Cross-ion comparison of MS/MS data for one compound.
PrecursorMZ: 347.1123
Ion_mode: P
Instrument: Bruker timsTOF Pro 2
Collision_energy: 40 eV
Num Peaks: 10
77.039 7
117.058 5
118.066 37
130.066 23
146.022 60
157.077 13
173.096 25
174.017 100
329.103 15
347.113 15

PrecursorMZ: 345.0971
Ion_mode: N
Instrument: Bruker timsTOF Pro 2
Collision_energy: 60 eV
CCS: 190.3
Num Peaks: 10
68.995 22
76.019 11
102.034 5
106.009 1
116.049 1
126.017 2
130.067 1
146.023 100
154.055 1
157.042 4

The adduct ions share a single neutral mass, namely 346.1050 from 347.1123 as [M+H]+; 346.1044 from 345.0971 as [M-H]-.
1. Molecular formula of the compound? C17H13F3N4O
2. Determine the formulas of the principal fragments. from the [M+H]+ precursor, 329.103 C17H12F3N4+; 174.017 C7H3F3NO+; 146.022 C6H3F3N+
3. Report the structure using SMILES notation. Cc1c(NC(=O)c2ccc(C(F)(F)F)nc2)cnn1-c1ccccc1
4. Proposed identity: N-(5-methyl-1-phenyl-1H-pyrazol-4-yl)-6-(trifluoromethyl)pyridine-3-carboxamide
